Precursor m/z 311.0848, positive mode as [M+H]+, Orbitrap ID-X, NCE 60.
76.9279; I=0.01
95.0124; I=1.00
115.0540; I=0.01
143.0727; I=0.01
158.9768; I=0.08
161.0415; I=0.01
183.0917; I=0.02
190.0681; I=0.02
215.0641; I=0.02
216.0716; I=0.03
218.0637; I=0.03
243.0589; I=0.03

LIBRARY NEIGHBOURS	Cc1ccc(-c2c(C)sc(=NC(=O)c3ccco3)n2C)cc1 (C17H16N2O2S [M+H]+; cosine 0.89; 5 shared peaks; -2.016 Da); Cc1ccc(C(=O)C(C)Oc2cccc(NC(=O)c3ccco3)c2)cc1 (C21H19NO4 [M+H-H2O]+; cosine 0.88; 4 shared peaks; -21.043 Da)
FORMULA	C17H14N2O2S
SMILES	c1ccc2c(c1)CCc1sc(=NC(=O)c3ccco3)n(C)c1-2
